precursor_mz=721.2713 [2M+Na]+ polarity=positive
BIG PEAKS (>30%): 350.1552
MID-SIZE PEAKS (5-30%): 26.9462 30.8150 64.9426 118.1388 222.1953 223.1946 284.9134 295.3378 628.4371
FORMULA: C20H19N3O3
PRECURSOR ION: C40H38N6NaO6+
INSTRUMENT: Bruker timsTOF Pro 2
COLLISION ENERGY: 60 eV
CCS: 253.3
